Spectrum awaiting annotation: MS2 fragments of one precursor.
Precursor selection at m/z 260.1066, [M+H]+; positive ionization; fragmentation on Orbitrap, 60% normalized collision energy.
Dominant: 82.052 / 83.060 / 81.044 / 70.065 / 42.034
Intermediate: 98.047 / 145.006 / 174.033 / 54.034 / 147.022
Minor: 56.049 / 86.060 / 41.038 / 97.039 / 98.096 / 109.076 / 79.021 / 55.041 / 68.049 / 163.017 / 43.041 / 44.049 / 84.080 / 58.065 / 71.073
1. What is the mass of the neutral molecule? 259.0991
2. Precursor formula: C10H18N3O3S+
3. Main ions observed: 83.060 C4H7N2+; 82.052 C4H6N2+; 81.044 C4H5N2+; 70.065 C4H8N+; 42.034 C2H4N+
4. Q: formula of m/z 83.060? C4H7N2+
5. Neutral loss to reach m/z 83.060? C6H11NO3S
6. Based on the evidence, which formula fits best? C10H17N3O3S
7. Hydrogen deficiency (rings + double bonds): 4
8. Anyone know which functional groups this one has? sulfonamide; imidazole
9. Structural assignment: CC1CN(S(=O)(=O)c2cn(C)cn2)CCCO1
